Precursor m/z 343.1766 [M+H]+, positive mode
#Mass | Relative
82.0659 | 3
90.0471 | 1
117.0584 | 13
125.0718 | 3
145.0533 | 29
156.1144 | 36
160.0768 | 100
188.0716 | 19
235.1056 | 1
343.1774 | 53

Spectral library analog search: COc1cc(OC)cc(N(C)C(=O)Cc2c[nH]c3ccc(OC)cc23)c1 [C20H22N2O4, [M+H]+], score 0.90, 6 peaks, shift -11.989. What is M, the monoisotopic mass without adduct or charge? 342.1692. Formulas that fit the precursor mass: C18H22N4O3 (+0.4 ppm), C13H31ClN4S2 (+4.3 ppm), C11H27FN6OS2 (+6.3 ppm); 48 CHNOPSFCl formulas within 10 ppm. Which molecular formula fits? C18H22N4O3. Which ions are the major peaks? 188.0716 C11H10NO2+, 160.0768 C10H10NO+, 156.1144 C7H14N3O+, 117.0584 C8H7N+, 82.0659 C5H8N+. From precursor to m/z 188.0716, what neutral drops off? C7H13N3O. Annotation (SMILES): COc1ccc2[nH]cc(CC(=O)N3CCC4C(C3)NC(=O)N4C)c2c1. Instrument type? Bruker timsTOF Pro 2. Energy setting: 20/40/60 eV combined. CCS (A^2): 170.8.
